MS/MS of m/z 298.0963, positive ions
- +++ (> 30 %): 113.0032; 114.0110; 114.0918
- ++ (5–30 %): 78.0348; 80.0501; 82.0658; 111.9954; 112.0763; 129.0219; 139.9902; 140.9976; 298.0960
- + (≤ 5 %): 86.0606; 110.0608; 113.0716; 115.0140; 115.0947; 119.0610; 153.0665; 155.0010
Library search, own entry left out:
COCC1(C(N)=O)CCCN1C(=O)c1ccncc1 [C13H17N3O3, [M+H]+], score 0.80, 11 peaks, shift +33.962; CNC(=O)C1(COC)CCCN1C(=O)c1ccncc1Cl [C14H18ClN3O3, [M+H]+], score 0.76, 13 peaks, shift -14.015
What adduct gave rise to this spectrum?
[M+H]+
Neutral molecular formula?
C13H16ClN3O3
Can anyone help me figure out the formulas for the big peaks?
139.9902 C6H3ClNO+; 114.0918 C6H12NO+; 114.0110 C5H5ClN+; 112.0763 C6H10NO+; 111.9954 C5H3ClN+; 82.0658 C5H8N+; 80.0501 C5H6N+; 78.0348 C5H4N+
Connectivity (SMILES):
COCC1(C(N)=O)CCCN1C(=O)c1ccncc1Cl
Identity:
1-(3-chloropyridine-4-carbonyl)-2-(methoxymethyl)pyrrolidine-2-carboxamide
MS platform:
Bruker timsTOF Pro 2
CE:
40 eV
